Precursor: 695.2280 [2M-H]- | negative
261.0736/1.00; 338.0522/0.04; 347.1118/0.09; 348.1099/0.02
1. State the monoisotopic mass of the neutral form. 348.1173
2. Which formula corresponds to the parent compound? C19H18F2O4
3. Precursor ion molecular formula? C38H35F4O8-
4. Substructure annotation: carboxylic acid; benzene ring
5. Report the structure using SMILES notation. c12cc(-c3cccc(C(F)F)c3)c(OC(C)(C)C(=O)O)cc1OCC2
6. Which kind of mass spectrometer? Bruker timsTOF Pro 2
7. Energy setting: 40 eV
8. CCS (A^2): 241.8
